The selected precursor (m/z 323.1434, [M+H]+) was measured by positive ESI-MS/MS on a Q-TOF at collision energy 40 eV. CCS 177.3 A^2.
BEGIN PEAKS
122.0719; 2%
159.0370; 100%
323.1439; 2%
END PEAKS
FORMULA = C14H16F2N6O
SMILES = n1c(C(=O)N2CCn3c(nnc3C3CC3)C2)cc(C(F)F)n1C
